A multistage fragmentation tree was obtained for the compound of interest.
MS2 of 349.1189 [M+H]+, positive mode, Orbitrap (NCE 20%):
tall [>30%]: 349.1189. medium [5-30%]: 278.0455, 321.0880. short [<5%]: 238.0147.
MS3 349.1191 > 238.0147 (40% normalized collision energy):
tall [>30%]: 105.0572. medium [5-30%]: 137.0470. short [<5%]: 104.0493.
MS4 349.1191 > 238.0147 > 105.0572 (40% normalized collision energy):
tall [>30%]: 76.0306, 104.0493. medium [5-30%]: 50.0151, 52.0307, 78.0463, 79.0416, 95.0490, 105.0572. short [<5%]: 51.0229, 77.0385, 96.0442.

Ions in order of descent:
C15H20F3N2O2S+ -(C7H13N)-> C8H7F3NO2S+ -(CF3O2S)-> C7H7N+
Q: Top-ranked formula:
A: C15H19F3N2O2S
Q: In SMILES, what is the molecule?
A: O=S(=O)(c1ccc(N2CCC(N3CCCC3)C2)cc1)C(F)(F)F
